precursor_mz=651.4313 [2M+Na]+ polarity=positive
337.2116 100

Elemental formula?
C17H26N6
Instrument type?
Bruker timsTOF Pro 2
Collision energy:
40 eV
Collision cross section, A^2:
254.4
